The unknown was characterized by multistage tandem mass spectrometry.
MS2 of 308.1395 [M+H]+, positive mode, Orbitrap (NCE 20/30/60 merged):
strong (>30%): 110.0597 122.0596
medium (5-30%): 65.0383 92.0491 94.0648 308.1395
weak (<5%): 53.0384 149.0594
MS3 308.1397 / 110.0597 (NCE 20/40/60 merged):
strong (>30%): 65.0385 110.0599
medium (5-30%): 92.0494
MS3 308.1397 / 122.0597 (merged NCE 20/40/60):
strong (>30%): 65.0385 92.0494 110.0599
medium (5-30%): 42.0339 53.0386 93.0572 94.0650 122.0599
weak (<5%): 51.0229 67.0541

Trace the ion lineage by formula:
C18H18N3O2+, minus C12H10N2O gives C6H8NO+
C18H18N3O2+, minus C11H10N2O gives C7H8NO+
Give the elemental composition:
C18H17N3O2
Annotation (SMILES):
N(C)(Cc1cccnc1OC)C(=O)c1nccc2ccccc12
Name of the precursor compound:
N-[(2-METHOXYPYRIDIN-3-YL)METHYL]-N-METHYLISOQUINOLINE-1-CARBOXAMIDE
